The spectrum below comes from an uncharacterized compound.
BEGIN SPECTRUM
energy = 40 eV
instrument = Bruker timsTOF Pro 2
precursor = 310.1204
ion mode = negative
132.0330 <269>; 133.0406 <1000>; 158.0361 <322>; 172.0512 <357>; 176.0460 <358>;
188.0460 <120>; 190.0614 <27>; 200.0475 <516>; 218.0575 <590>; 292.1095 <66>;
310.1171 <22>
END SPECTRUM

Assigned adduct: [M-H]-. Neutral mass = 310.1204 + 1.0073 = 311.1277 Da.
Accurate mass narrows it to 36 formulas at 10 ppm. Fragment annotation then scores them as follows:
C10H17N9OS 0.0 ppm, 100%
C14H18FN3O4 -1.5 ppm, 100%
C17H17N3O3 +2.2 ppm, 100%
C12H18ClN7O +5.0 ppm, 100%
C11H18N7O2P +5.5 ppm, 100%
Candidate C17H17N3O3 preferred (+2.2 ppm, RDBE 11); candidates such as C10H17N9OS achieve the same coverage only with more heteroatom kinds.
Taking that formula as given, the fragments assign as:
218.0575 C10H8N3O3-, loss of toluene (C7H8)
200.0475 C10H6N3O2-, loss of C7H10O
176.0460 C8H6N3O2-, loss of C9H10O
172.0512 C9H6N3O-, loss of C8H10O2
133.0406 C7H5N2O-, loss of C10H11NO2
Portions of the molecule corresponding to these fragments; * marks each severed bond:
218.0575 *C(O)CNC(=O)c1ccc2[nH]c(=O)[nH]c2c1
200.0475 *C(*)CNC(=O)c1ccc2[nH]c(=O)[nH]c2c1
176.0460 *NC(=O)c1ccc2[nH]c(=O)[nH]c2c1
133.0406 *c1ccc2[nH]c(=O)[nH]c2c1
Output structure O=C(NCC(O)Cc1ccccc1)c1ccc2[nH]c(=O)[nH]c2c1, formula C17H17N3O3.
